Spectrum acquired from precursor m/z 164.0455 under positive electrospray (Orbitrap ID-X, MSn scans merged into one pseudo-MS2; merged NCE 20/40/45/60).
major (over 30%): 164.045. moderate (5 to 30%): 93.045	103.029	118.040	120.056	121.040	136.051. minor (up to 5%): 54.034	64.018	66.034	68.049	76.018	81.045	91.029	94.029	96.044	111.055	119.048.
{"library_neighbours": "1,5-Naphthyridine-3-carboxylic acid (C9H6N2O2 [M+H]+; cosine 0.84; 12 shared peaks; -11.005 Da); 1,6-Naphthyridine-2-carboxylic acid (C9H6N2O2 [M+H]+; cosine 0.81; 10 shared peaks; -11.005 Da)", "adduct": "[M+H]+", "formula": "C7H5N3O2", "fragments": "136.051 C6H6N3O+; 120.056 C6H6N3+; 118.040 C6H4N3+; 103.029 C6H3N2+", "neutral_losses": "CO (carbon monoxide) to 136.051, CO2 (carbon dioxide) to 120.056, CH2O2 (formic acid (or H2O + CO)) to 118.040", "smiles": "O=C(O)c1cnc2nc[nH]c2c1", "name": "3H-IMIDAZO[4,5-B]PYRIDINE-6-CARBOXYLIC ACID"}
